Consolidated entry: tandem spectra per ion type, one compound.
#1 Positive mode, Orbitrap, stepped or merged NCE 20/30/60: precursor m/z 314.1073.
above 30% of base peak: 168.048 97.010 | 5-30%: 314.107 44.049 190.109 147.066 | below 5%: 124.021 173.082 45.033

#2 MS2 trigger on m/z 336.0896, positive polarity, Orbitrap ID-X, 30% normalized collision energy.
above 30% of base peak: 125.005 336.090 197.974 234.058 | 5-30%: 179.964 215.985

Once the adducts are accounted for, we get 313.1000 from 314.1073 as [M+H]+; 313.1004 from 336.0896 as [M+Na]+.
FORMULA	C15H15N5OS
FRAGMENTS	from the [M+H]+ precursor, 190.109 C9H12N5+, 168.048 C8H10NOS+, 147.066 C7H7N4+, 97.010 C5H5S+, 44.049 C2H6N+
SMILES	O=C(Cc1ccsc1)NCCn1ccc(-c2cnccn2)n1
